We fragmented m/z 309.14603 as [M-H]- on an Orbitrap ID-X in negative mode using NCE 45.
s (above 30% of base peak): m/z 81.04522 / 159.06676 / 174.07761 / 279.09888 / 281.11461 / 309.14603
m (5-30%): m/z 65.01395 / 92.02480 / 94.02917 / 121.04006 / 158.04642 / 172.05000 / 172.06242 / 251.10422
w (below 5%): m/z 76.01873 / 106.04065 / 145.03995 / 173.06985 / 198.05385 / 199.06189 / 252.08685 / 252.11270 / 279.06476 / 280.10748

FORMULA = C16H18N6O
SMILES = CCOc1ccc(CNc2cc(-n3ccnc3C)ncn2)cn1
